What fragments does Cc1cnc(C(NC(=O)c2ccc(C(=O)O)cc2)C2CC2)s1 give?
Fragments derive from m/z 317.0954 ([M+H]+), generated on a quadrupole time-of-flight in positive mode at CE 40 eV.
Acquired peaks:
strong (>30%): 137.0299 [C7H7NS+] 150.0377 [C8H8NS+] 152.0534 [C8H10NS+]
medium (5-30%): 112.0219 [C5H6NS+] 154.0491
weak (<5%): 119.0732
